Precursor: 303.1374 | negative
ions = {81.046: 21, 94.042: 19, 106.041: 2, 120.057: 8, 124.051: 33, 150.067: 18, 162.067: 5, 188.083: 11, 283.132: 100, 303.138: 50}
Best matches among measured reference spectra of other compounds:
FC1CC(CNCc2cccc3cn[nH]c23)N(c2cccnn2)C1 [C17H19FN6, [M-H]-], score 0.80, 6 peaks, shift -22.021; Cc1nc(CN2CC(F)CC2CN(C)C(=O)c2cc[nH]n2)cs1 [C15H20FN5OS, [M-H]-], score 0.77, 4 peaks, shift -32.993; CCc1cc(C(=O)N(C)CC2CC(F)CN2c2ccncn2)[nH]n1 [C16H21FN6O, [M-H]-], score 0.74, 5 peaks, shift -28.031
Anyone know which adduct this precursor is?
[M-H]-
Suggest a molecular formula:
C14H17FN6O
Identify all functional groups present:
amide, pyrrolidine, imidazole
Name:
N-{[(2S,4S)-4-fluoro-1-(pyridazin-3-yl)pyrrolidin-2-yl]methyl}-2-methyl-1H-imidazole-4-carboxamide
Translate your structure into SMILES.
Cc1nc(C(=O)NCC2CC(F)CN2c2cccnn2)c[nH]1
Which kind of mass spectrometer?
Bruker timsTOF Pro 2
Collision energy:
20/40/60 eV combined
CCS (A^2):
176.1
